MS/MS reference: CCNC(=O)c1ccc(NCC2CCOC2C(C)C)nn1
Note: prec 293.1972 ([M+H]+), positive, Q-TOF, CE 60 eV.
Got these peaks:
67.0305 15
67.0549 36 C5H7+
77.0398 23 C6H5+
79.0299 100 C4H3N2+
79.0549 67 C6H7+
80.0498 15 C5H6N+
81.0449 26 C4H5N2+
81.0705 93 C6H9+
83.0868 14 C6H11+
91.0545 33 C7H7+
94.0407 60 C4H4N3+
108.0564 31 C5H6N3+
109.1022 17 C8H13+
117.0579 14
120.0563 16 C6H6N3+
121.0515 25 C5H5N4+
122.0355 20 C5H4N3O+
133.0520 14 C6H5N4+
167.0933 19 C7H11N4O+
179.0926 24 C8H11N4O+
